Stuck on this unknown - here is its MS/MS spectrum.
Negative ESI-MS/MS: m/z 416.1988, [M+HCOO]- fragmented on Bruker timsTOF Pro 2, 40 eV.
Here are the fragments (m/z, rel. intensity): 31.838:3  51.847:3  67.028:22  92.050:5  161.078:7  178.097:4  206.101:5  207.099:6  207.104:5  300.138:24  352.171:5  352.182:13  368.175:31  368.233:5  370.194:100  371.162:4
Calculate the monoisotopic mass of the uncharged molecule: 371.2009. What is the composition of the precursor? C22H27FN3O4-. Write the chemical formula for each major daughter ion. 370.194 C21H25FN3O2-, 352.182 C21H23FN3O-, 178.097 C9H12N3O-, 161.078 C11H10F-, 92.050 C6H6N-, 67.028 C3H3N2-. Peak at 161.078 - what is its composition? C11H10F-. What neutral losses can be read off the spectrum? CH2O2 (formic acid from the adduct) to 370.194. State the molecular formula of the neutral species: C21H26FN3O2. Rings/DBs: 10. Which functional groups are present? amide, alcohol, benzene ring, imidazole, aryl fluoride. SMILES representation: Cc1cc(CC2(C(=O)NC3CC(Cn4ccnc4)CC3O)CC2)ccc1F.
